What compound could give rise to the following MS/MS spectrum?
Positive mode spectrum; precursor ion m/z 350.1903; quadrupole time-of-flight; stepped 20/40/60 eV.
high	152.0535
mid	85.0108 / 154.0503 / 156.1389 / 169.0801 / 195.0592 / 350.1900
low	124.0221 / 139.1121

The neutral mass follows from [M+H]+ as 350.1903 - 1.0073 = 349.1830 Da.
Tolerance 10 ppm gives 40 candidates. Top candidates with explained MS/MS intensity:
C15H28FN3O3S -1.5 ppm, 93%
C18H27N3O2S +1.8 ppm, 97%
C10H23N9O5 +2.3 ppm, 91%
C11H24FN9OS +6.2 ppm, 97%
C13H25F2N7S -8.6 ppm, 88%
Tie-break: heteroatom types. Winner C18H27N3O2S (+1.8 ppm, RDBE 7); runner-up C11H24FN9OS needs more element kinds.
Taking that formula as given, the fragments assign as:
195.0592 C9H11N2OS+, loss of C9H17NO
169.0801 C8H13N2S+, loss of C10H15NO2
156.1389 C9H18NO+, loss of C9H10N2OS
152.0535 C8H10NS+, loss of C10H18N2O2
Substructure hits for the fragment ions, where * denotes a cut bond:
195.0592 *C(=O)NC(C)c1csc(C2CC2)n1
169.0801 *NC(C)c1csc(C2CC2)n1
156.1389 *NC1C2CCCOC2C1(C)C
152.0535 *C(C)c1csc(C2CC2)n1
Record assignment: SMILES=CC(NC(=O)NC1C2CCCOC2C1(C)C)c1csc(C2CC2)n1; formula=C18H27N3O2S
Remember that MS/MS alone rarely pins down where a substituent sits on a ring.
